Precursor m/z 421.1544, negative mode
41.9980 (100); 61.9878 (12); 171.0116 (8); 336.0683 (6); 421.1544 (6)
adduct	[M-H]-
formula	C19H26N4O5S
fragments	171.0116 C7H7O3S-; 41.9980 CNO-
groups	amide, sulfone, methoxy, tertiary amine, benzene ring, pyrrolidine
smiles	CCN1CCCC1CNC(=O)c1nc(CCS(=O)(=O)c2ccc(OC)cc2)no1
name	N-[(1-ETHYLPYRROLIDIN-2-YL)METHYL]-3-[2-(4-METHOXYBENZENESULFONYL)ETHYL]-1,2,4-OXADIAZOLE-5-CARBOXAMIDE
instrument	Orbitrap ID-X
collision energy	15% (normalized)
